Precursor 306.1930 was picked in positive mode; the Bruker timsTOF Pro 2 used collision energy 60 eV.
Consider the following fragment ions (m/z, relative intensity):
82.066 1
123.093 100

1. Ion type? [M+H]+
2. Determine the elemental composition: C15H23N5O2
3. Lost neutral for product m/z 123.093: C8H13N3O2
4. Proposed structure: C(NCc1c(C)nn(C)c1C)C1CCC(c2nc(C)no2)O1
